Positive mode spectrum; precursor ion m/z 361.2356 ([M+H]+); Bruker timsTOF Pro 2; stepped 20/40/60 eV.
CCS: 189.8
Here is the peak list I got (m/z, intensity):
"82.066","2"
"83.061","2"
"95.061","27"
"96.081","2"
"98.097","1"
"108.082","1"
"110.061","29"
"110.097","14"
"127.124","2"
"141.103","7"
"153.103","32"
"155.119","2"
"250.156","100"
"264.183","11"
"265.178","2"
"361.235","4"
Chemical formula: C18H28N6O2. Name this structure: 1-({1-[(4,5-dimethyl-1,3-oxazol-2-yl)methyl]piperidin-4-yl}methyl)-3-[(1-methyl-1H-pyrazol-4-yl)methyl]urea. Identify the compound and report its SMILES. Cc1nc(CN2CCC(CNC(=O)NCc3cnn(C)c3)CC2)oc1C.
